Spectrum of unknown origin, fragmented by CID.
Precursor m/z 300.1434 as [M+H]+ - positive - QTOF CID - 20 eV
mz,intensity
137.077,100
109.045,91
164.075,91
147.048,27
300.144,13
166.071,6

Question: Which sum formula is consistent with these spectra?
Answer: C15H22FNO2S
Question: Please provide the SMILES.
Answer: CCC(NCC1CCS(=O)(=O)CC1)c1ccccc1F
